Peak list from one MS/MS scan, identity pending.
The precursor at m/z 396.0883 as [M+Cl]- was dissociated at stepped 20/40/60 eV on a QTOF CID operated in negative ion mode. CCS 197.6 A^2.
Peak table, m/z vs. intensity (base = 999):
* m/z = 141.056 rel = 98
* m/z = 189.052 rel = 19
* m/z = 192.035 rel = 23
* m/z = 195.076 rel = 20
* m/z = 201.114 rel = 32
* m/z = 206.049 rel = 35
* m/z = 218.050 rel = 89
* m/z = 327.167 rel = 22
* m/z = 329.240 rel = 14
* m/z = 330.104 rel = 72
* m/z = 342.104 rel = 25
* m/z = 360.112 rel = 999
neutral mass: 361.1193
precursor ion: C18H20Cl2N3O3-
fragments: 360.112 C18H19ClN3O3-, 330.104 C17H17ClN3O2-, 218.050 C11H9ClN3-
neutral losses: ClH (hydrogen chloride) to 360.112
formula: C18H20ClN3O3
rdbe: 10
groups: amide; alcohol; benzene ring; pyrazole; aryl chloride
smiles: O=C(Nc1cc(-c2ccc(Cl)cc2)nn1CCO)C1CC2CCC1O2
